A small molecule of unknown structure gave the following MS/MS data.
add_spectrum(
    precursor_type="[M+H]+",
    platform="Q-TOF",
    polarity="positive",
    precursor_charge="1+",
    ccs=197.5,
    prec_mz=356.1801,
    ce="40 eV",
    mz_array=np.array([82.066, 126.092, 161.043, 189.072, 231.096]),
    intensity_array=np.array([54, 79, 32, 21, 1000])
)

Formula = C20H25N3OS
Smiles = Cc1sc(NC(=O)CCC2CCNC2)nc1-c1ccc2c(c1)CCC2
